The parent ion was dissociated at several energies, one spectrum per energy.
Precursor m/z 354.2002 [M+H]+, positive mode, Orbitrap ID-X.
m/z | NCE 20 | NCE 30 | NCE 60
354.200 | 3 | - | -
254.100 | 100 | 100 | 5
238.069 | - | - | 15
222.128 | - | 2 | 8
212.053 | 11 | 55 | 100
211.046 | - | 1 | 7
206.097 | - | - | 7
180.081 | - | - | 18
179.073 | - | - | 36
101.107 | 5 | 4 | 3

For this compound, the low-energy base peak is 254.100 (C16H16NS+) and the high-energy base peak is 212.053 (C13H10NS+).
{"fragments": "254.100 C16H16NS+, 238.069 C15H12NS+, 212.053 C13H10NS+", "formula": "C21H27N3S", "smiles": "CC(C)c1ccc2c(c1)C(N1CCN(C)CC1)Cc1cccnc1S2"}
